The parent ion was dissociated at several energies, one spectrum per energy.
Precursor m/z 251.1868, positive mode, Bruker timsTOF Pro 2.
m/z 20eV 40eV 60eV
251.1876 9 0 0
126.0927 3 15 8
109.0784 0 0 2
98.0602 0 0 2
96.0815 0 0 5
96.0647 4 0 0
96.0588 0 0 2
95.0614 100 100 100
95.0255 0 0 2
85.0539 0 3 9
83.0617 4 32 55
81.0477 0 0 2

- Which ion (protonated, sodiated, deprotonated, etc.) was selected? [M+H]+
- Assign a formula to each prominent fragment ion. 126.0927 C7H12NO+; 95.0614 C5H7N2+; 83.0617 C4H7N2+
- Give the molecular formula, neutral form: C13H22N4O
- Putative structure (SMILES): Cn1cncc1CNCC1CN(C2CC2)CCO1
